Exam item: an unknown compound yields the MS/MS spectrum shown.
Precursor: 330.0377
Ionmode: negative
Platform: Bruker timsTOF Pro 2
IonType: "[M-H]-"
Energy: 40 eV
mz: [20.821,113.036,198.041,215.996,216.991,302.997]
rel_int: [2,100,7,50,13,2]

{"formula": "C15H13N3O2S2", "smiles": "CNC(=O)CNC(=O)c1ccc(-c2nc3ccccc3s2)s1"}
